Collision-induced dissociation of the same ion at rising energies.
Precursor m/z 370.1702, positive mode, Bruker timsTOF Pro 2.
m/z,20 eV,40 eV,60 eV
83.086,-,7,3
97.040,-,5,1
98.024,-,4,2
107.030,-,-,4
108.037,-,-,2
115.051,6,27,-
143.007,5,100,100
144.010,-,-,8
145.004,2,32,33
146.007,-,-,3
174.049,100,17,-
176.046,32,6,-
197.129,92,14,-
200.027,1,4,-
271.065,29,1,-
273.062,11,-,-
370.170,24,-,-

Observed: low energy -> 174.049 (C8H10ClFN+) base peak; high energy -> 143.007 (C7H5ClF+) base peak.
What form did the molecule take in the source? [M+H]+. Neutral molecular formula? C18H25ClFN3O2. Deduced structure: CN(Cc1c(F)cccc1Cl)C(=O)NCCC(=O)NC1CCCCC1.
